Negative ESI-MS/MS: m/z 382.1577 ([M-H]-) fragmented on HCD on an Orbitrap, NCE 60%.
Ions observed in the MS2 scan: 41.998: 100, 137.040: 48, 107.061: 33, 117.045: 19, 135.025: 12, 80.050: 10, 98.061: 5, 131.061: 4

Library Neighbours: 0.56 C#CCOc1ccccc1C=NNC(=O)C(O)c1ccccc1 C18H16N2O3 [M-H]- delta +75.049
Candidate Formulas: C22H26NO3P (-0.1 ppm), C21H22FN3O3 (+1.2 ppm), C16H22F5N3O2 (+4.6 ppm), C12H27FN7O2PS (-4.9 ppm); 42 CHNOPSFCl formulas within 5 ppm
Formula: C21H22FN3O3
Fragments: 137.040 C8H6FO-; 107.061 C6H7N2-; 41.998 CNO-
Diagnostic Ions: 41.998 = cyanate
Rdbe: 12
Smiles: NC(=O)C1CCN(c2ccccc2NC(=O)C2Cc3cc(F)ccc3O2)CC1
